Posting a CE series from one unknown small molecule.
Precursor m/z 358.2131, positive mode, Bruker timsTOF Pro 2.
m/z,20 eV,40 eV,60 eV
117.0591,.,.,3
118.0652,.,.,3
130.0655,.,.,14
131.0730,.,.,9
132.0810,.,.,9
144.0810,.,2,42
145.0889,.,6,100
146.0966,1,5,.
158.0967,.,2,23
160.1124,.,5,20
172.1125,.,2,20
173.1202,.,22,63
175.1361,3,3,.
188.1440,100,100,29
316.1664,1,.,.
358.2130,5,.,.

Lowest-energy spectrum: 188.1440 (C13H18N+) on top. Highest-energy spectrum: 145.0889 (C10H11N+) on top.
Adduct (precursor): [M+H]+
Note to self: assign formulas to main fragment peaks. 188.1440 C13H18N+; 173.1202 C12H15N+; 172.1125 C12H14N+; 160.1124 C11H14N+; 158.0967 C11H12N+; 145.0889 C10H11N+; 144.0810 C10H10N+; 130.0655 C9H8N+
Which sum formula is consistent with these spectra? C20H27N3O3
Canonical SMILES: COC1(c2nnc(CN3CCCc4cccc(C(C)C)c43)o2)CCOC1
